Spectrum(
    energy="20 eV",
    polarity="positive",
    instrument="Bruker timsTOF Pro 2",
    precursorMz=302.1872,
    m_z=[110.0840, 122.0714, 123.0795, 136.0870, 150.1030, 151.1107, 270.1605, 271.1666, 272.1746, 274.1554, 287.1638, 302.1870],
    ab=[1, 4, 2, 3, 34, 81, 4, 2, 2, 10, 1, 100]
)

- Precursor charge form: [M+H]+
- Give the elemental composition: C17H23N3O2
- Formula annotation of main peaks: 274.1554 C15H20N3O2+; 270.1605 C16H20N3O+; 150.1030 C8H12N3+; 136.0870 C7H10N3+; 122.0714 C6H8N3+
- What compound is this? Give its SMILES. CCc1ccc(OCc2nnc(C3CCC3)n2C)c(OC)c1
